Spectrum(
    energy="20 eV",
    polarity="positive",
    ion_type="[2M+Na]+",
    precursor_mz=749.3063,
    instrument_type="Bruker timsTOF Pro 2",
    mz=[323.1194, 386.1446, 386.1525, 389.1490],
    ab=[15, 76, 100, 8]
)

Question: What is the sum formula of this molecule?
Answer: C21H21N3O3
